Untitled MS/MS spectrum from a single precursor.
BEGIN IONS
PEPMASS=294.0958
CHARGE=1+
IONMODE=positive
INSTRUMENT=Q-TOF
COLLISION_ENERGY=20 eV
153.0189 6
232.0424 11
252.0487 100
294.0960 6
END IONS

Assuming [M+H]+, subtracting the adduct gives 294.0958 - 1.0073 = 293.0885 Da for the neutral.
Formula: C12H14F3NO4, +3.5 ppm, RDBE 5 (one of 36 candidates at 10 ppm).
Top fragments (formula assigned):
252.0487 C9H9F3NO4+, loss of propene (C3H6)
232.0424 C9H8F2NO4+, loss of C3H7F
153.0189 C7H5O4+, loss of C5H10F3N
Hit: methyl 5-[(propan-2-yl)(2,2,2-trifluoroethyl)carbamoyl]furan-3-carboxylate, C12H14F3NO4, COC(=O)c1coc(C(=O)N(CC(F)(F)F)C(C)C)c1
